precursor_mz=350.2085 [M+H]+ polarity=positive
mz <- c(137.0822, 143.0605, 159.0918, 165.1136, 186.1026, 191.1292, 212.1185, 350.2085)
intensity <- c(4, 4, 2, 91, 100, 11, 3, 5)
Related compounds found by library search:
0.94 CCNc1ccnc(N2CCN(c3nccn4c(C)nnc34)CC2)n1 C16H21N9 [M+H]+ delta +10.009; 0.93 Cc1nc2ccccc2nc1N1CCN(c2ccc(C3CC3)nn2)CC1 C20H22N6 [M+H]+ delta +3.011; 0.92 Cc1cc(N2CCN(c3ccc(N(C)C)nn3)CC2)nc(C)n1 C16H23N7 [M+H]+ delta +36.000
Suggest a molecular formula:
C19H23N7
Write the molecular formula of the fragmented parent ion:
C19H24N7+
What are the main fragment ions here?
212.1185 C13H14N3+, 191.1292 C10H15N4+, 186.1026 C11H12N3+, 165.1136 C8H13N4+, 143.0605 C9H7N2+, 137.0822 C6H9N4+
SMILES:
CCNc1ccnc(N2CCN(c3nc4ccccc4nc3C)CC2)n1
Record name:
N-ethyl-2-[4-(3-methylquinoxalin-2-yl)piperazin-1-yl]pyrimidin-4-amine
MS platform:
Orbitrap ID-X
Collision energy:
NCE 45
